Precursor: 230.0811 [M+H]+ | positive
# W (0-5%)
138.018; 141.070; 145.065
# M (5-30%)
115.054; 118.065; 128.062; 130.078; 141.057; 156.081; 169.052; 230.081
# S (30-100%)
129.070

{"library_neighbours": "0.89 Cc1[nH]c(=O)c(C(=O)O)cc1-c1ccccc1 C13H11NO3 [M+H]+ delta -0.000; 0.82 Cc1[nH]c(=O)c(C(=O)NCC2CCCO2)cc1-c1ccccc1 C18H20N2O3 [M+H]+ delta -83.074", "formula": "C13H11NO3", "smiles": "Cc1cccc(-c2ccc(C(=O)O)c(=O)[nH]2)c1", "instrument": "Orbitrap ID-X", "collision_energy": "60% (normalized)"}
